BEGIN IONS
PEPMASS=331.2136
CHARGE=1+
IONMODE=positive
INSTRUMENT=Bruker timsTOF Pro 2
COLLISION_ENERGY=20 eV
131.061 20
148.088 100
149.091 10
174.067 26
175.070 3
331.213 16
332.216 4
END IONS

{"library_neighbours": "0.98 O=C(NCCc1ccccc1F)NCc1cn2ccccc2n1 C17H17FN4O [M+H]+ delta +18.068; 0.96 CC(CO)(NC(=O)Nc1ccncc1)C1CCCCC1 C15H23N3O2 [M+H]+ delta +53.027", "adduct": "[M+H]+", "candidate_formulas": "C10H28ClFN8O (+1.4 ppm), C9H28FN8O2P (+1.9 ppm), C18H26N4O2 (+2.3 ppm), C17H31ClN2O2 (-3.3 ppm); 20 CHNOPSFCl formulas within 10 ppm", "formula": "C18H26N4O2", "smiles": "CC(C)OC1CC(NC(=O)NCc2cn3ccccc3n2)C1(C)C"}
